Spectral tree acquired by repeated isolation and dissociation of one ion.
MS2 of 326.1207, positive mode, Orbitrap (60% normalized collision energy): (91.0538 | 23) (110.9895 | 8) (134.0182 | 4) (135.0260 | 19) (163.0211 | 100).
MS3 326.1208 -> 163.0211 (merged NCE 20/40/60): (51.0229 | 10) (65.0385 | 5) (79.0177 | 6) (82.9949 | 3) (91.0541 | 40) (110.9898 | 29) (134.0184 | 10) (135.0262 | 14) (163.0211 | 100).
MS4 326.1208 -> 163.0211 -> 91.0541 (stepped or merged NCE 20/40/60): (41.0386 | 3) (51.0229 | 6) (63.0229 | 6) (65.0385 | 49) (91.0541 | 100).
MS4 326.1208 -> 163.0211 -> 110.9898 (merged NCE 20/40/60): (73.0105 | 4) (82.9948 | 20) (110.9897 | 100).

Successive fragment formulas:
C19H20NO2S+ -(C10H13NO)-> C9H7OS+ -(C2OS)-> C7H7+
C19H20NO2S+ -(C10H13NO)-> C9H7OS+ -(C4H4)-> C5H3OS+
Ion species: [M+H]+
Top-ranked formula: C19H19NO2S
Which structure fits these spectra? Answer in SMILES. c1cscc1-c1ccc(CNC(=O)CCCc2ccccc2)o1
